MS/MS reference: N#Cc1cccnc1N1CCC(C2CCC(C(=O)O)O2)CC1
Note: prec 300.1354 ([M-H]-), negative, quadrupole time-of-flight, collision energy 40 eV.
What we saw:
72.9922, 319 <C2HO3->
107.0863, 20 <C8H11->
117.0458, 231 <C7H5N2->
118.0402, 999 <C6H4N3->
123.0820, 202 <C8H11O->
151.0725, 62
169.0877, 188 <C9H13O3->
198.1007, 82
300.1336, 330 <C16H18N3O3->
